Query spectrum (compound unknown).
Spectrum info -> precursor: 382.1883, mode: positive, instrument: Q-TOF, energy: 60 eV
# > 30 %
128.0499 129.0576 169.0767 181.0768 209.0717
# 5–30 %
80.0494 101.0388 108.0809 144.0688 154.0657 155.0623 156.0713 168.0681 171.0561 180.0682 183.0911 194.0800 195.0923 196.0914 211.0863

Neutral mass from [M+H]+: 382.1883 - 1.0073 = 381.1810 Da.
Searched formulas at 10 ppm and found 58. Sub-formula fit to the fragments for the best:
C20H23N5O3 +2.5 ppm, 88%
C18H25F2N5S +3.0 ppm, 81%
C18H20FN9 -4.1 ppm, 77%
C20H23F4N3 -4.7 ppm, 77%
C14H24N9O2P +5.2 ppm, 84%
Fragment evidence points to C20H23N5O3; deviation +2.5 ppm, 12 rings plus double bonds.
Subformula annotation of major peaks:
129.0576 C9H7N+, loss of C11H17N4O3
128.0499 C9H6N+, loss of C11H18N4O3
108.0809 C7H10N+, loss of C13H14N4O3
80.0494 C5H6N+, loss of C15H18N4O3
For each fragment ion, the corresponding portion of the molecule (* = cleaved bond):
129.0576 *c1cccc2cccnc12
128.0499 *c1cccc2cccnc12
With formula C20H23N5O3, the structure that explains the spectrum is O=C(c1nnn(-c2cccc3cccnc23)c1C)N1CC(OC)CC1COC.
